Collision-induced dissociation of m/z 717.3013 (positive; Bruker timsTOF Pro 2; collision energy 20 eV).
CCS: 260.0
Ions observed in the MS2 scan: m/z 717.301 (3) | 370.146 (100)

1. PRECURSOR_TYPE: [2M+Na]+
2. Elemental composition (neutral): C19H25NO3S
3. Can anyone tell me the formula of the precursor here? C38H50N2NaO6S2+
4. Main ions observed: 370.146 C19H25NNaO3S+
